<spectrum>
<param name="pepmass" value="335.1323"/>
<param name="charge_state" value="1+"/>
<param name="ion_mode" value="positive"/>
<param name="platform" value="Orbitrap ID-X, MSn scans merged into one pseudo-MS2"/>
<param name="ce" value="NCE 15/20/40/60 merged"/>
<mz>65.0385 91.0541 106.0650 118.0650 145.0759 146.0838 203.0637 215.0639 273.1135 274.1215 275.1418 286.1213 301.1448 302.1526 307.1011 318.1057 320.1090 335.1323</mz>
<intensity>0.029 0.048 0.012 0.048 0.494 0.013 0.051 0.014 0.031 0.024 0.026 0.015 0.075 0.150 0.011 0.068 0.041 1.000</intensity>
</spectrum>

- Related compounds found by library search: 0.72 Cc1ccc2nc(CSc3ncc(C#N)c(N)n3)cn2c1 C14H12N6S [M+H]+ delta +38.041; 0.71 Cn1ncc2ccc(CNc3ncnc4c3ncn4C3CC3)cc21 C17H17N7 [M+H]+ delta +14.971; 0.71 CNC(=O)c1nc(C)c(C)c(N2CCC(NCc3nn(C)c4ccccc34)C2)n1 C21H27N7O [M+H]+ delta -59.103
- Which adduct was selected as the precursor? [M+H]+
- Formula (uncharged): C19H18N4S
- Losses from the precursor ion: H3N (ammonia) to 318.1057
- Top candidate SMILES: Cc1ccc2nc(CSc3nc4c(cc3C#N)CCCC4)[nH]c2c1
